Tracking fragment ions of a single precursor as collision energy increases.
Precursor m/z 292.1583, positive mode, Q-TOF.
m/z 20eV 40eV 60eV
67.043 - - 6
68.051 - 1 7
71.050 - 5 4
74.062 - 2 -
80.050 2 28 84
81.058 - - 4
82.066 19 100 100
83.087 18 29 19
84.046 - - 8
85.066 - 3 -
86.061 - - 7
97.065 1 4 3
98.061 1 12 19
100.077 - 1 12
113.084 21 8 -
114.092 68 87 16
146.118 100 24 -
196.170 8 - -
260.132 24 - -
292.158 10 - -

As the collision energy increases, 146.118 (C7H16NO2+) gives way to 82.066 (C5H8N+) as the dominant ion.
adduct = [M+H]+
formula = C13H25NO4S
smiles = COCC1CC(OC)CN1S(=O)(=O)CC1CCCC1
